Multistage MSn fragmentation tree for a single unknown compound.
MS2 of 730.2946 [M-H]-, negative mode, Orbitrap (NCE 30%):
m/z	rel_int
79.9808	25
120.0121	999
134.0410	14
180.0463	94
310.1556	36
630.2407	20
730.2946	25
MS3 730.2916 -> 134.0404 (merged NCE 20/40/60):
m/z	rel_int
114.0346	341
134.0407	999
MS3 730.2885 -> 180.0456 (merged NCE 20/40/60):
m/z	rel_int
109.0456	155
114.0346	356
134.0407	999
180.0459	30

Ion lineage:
C35H45FN5O9S- -(C27H40N4O9S)-> C8H5FN-
formula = C35H46FN5O9S
smiles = CC(C)(C)OC(=O)NC1CCCCCC=CC2CC2(C(=O)NS(=O)(=O)C2CC2)NC(=O)C2CC(OC(=O)N3Cc4cccc(F)c4C3)CN2C1=O
name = Danoprevir
